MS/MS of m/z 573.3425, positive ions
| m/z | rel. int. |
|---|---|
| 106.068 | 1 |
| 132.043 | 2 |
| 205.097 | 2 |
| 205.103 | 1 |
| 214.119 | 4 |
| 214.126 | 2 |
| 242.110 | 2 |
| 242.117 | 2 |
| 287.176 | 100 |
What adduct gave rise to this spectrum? [2M+H]+. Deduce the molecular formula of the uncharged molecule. C17H22N2O2. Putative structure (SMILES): CN(C)C(=O)Cc1ccc(NC(=O)C2C3CCCC32)cc1. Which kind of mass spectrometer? Bruker timsTOF Pro 2. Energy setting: 40 eV. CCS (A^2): 237.8.
